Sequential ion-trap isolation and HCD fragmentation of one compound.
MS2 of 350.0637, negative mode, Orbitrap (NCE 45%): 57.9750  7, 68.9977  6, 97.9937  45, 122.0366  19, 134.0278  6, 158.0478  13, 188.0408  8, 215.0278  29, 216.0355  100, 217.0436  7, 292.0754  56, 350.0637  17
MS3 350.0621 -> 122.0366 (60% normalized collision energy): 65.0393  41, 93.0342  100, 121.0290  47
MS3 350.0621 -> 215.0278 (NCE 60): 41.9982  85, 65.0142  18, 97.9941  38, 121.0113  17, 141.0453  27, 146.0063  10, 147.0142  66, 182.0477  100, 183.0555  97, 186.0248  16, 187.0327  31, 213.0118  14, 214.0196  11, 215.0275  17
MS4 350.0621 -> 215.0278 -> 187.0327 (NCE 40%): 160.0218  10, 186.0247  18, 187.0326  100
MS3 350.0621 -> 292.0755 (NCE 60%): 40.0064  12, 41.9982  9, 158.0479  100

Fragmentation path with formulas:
C15H16N3O3S2- -(C4H9NO2S)-> C11H7N2OS- -(CO)-> C10H7N2S-
C15H16N3O3S2- -(C2H2S)-> C13H14N3O3S-
{"adduct": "[M-H]-", "formula": "C15H17N3O3S2", "smiles": "Cc1ccc(C(=O)Nc2nccs2)cc1S(=O)(=O)N1CCCC1"}
